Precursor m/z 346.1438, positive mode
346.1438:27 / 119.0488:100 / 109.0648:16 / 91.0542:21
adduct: [M+H]+
formula: C22H19NO3
precursor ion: C22H20NO3+
name: 3-[(3-methylbenzoyl)amino]phenyl 3-methylbenzoate
smiles: Cc1cccc(C(=O)Nc2cccc(OC(=O)c3cccc(C)c3)c2)c1
instrument: Orbitrap ID-X
collision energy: NCE 20/30/60 merged
